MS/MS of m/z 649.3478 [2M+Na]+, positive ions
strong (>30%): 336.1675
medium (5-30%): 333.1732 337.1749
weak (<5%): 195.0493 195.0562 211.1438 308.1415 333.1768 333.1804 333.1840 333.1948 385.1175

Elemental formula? C18H23N3O2. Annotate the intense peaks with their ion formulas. 336.1675 C18H23N3NaO2+, 195.0562 C12H7N2O+. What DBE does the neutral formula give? 9. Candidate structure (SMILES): c1cc(C)c2nc(CC(=O)N3CCC(O)CC34CCC4)cn2c1. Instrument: Bruker timsTOF Pro 2. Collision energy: 60 eV. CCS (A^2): 249.4.
